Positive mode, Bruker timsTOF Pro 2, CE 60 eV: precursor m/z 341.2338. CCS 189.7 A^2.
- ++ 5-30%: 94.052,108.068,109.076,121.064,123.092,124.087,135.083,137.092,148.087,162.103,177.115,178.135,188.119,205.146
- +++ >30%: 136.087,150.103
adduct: [M+H]+
formula: C20H28N4O
smiles: CCc1cc(N2CCC(NCc3ccc(C)c(OC)c3)CC2)ncn1
